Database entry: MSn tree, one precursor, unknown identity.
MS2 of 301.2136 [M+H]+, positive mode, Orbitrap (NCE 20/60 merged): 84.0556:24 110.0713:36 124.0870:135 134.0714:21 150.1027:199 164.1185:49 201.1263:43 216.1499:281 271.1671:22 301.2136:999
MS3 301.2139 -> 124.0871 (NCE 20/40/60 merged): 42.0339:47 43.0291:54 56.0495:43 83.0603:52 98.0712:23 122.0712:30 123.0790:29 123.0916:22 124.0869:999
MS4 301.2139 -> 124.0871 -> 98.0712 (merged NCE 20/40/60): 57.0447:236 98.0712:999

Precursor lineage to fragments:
C16H25N6+ -(C10H15N3)-> C6H10N3+ -(C2H2)-> C4H8N3+
Formula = C16H24N6
Smiles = n1(C)cnnc1C1CCN(c2nccc(C(C)(C)C)n2)CC1
